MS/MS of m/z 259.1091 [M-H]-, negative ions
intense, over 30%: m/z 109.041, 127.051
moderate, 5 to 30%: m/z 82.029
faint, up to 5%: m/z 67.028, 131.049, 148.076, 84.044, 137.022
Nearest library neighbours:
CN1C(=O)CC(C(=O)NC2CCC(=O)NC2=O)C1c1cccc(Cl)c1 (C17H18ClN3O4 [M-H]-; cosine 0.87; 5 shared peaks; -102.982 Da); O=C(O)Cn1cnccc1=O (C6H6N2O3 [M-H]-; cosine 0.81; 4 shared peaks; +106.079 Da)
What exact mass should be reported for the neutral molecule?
260.1161
Predicted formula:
C14H16N2O3
Identify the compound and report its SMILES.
O=C1CCC(NC(=O)CCc2ccccc2)C(=O)N1
Instrument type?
Bruker timsTOF Pro 2
Energy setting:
40 eV
CCS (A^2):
164.9
